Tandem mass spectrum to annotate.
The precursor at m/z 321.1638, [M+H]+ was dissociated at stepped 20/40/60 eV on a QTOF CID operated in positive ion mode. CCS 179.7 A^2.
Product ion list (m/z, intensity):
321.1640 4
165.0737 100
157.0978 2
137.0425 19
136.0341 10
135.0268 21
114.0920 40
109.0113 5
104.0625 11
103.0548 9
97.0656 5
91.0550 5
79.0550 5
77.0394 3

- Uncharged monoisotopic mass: 320.1558
- Formula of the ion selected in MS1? C17H25N2O2S+
- Top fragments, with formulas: 165.0737 C10H13S+; 137.0425 C8H9S+; 136.0341 C8H8S+; 135.0268 C8H7S+; 114.0920 C6H12NO+; 109.0113 C6H5S+; 104.0625 C8H8+; 103.0548 C8H7+
- What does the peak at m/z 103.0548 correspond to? C8H7+
- Lost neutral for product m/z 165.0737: C7H12N2O2
- Indicative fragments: 91.0550 = benzyl/tropylium; 77.0394 = phenyl
- Proposed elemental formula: C17H24N2O2S
- Ring/double-bond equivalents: 7
- Please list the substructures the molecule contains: urea, thioether, benzene ring
- Enter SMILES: CC(NC(=O)NC1CC2CCC1O2)c1ccc(SCC)cc1
